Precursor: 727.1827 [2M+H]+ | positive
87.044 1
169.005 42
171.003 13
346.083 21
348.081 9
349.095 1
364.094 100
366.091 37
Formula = C18H18ClNO5
Precursor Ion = C36H37Cl2N2O10+
Rdbe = 10
Name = 4-[4-(2-chloro-6-methoxybenzamido)phenoxy]butanoic acid
Smiles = COc1cccc(Cl)c1C(=O)Nc1ccc(OCCCC(=O)O)cc1
Instrument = Bruker timsTOF Pro 2
Collision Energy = stepped 20/40/60 eV
Ccs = 258.8
